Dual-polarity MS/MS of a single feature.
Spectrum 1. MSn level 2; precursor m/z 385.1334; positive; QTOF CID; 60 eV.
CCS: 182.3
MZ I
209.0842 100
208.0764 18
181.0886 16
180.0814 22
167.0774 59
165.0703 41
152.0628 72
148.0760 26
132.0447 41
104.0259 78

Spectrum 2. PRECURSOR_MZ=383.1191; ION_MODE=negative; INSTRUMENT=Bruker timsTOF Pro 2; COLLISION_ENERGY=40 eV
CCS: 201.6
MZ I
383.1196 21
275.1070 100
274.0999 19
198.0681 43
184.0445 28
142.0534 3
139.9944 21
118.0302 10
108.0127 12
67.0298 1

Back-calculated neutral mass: 384.1261 from 385.1334 as [M+H]+, 384.1264 from 383.1191 as [M-H]-.
Question: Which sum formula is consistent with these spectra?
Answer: C19H20N4O3S
Question: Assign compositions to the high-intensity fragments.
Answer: from the [M+H]+ precursor, 208.0764 C14H10NO+; 180.0814 C13H10N+; 132.0447 C8H6NO+
Question: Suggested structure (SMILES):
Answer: CN(C)S(=O)(=O)c1ccc(C(=O)Nc2cccc(Cn3ccnc3)c2)cc1
Question: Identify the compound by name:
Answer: 4-(dimethylsulfamoyl)-N-{3-[(1H-imidazol-1-yl)methyl]phenyl}benzamide
